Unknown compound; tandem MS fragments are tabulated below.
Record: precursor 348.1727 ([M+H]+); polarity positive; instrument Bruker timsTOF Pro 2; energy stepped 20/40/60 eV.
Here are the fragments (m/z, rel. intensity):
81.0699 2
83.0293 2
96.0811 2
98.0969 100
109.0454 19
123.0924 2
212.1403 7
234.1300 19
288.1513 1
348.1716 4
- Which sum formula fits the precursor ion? C18H23FN3O3+
- Any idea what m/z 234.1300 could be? C14H17FNO+
- Which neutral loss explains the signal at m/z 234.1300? C4H6N2O2
- Molecular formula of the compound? C18H22FN3O3
- Note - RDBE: 9
- Compound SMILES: COCc1nc(C2CCCCCN2C(=O)Cc2cccc(F)c2)no1
